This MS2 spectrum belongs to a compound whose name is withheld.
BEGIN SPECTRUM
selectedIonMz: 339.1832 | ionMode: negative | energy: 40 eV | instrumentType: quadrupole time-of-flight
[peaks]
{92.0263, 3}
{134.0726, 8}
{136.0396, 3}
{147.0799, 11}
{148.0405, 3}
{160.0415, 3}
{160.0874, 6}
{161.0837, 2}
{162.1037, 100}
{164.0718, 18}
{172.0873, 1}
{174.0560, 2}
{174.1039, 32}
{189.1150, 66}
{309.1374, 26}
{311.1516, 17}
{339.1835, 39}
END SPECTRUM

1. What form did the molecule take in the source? [M-H]-
2. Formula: C19H24N4O2
3. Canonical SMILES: CCOc1cccc(C(=O)N2CCC(c3n[nH]c(C4CC4)n3)CC2)c1
